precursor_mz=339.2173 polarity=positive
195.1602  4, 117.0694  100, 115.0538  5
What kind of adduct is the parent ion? [M+H]+. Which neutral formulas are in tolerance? C20H26N4O (-1.9 ppm), C15H26F4N4 (+2.0 ppm), C19H30O5 (+2.1 ppm), C14H31ClN4O3 (+4.6 ppm); 12 CHNOPSFCl formulas within 5 ppm. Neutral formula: C20H26N4O. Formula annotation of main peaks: 195.1602 C10H19N4+, 117.0694 C9H9+, 115.0538 C9H7+. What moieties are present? amide, benzene ring, piperidine. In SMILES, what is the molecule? C(C)Cn1cnnc1C1CCN(C(=O)C2(c3ccccc3)CC2)CC1. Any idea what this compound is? 1-(1-PHENYLCYCLOPROPANECARBONYL)-4-(4-PROPYL-4H-1,2,4-TRIAZOL-3-YL)PIPERIDINE. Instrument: Orbitrap ID-X. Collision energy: NCE 45.
